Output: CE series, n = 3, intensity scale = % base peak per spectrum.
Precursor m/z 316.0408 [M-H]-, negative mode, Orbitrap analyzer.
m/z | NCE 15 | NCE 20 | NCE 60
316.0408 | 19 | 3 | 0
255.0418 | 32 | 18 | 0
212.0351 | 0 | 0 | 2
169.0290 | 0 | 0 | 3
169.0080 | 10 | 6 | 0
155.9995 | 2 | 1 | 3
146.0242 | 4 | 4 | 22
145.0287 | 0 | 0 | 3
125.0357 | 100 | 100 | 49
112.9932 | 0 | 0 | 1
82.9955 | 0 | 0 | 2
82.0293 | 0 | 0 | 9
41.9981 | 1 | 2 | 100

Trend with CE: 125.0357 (C5H5N2O2-) dominant early, 41.9981 (CNO-) dominant late.
Question: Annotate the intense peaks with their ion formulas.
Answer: 169.0080 C6H5N2O2S-; 125.0357 C5H5N2O2-; 41.9981 CNO-
Question: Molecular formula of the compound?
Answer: C14H11N3O4S
Question: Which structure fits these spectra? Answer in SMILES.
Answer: O=C1c2ccccc2C(=O)N1CSCc1cc(=O)[nH]c(=O)[nH]1
